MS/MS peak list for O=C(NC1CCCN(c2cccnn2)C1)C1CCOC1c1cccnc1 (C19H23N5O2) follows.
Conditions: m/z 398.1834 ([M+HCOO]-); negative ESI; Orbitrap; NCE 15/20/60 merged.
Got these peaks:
# below 5%
177.115 [C9H13N4-]
# 5-30%
120.045 [C7H6NO-], 118.066 [C8H8N-], 84.045 [C4H6NO-], 41.998 [CNO-], 94.041 [C4H4N3-]
# above 30% of base peak
352.177 [C19H22N5O2-], 44.998
